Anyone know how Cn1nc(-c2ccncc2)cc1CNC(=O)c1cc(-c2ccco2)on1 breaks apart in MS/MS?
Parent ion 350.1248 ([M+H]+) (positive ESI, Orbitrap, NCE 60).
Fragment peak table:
m/z	相対強度	帰属
172.0870	0.80	C10H10N3+
173.0818	0.03	C9H9N4+
173.0951	0.24
187.0980	0.08	C10H11N4+
188.1061	0.02
215.0930	1.00	C11H11N4O+
